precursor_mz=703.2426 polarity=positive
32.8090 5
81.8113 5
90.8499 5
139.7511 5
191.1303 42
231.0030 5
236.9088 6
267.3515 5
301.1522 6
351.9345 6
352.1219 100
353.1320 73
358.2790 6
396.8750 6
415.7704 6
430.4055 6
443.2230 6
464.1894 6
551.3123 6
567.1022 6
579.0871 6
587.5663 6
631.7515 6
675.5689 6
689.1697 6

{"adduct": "[2M+H]+", "formula": "C15H18FN5O2S", "smiles": "O=S(=O)(c1cncc(F)c1)N1CCCC(c2nncn2C2CC2)C1", "name": "3-{[3-(4-cyclopropyl-4H-1,2,4-triazol-3-yl)piperidin-1-yl]sulfonyl}-5-fluoropyridine", "instrument": "Bruker timsTOF Pro 2", "collision_energy": "stepped 20/40/60 eV", "ccs": "242.5"}
